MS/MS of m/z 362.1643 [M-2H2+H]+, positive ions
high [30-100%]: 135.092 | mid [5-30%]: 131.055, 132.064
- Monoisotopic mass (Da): 365.1885
- Formula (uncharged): C17H27N5O2S
- Identify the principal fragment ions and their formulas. 135.092 C8H11N2+
- Deduced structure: CCc1nn(C)c(CC)c1S(=O)(=O)N(C)Cc1cn2c(n1)CCCC2
- Instrument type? Bruker timsTOF Pro 2
- Energy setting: 40 eV
- CCS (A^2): 185.4
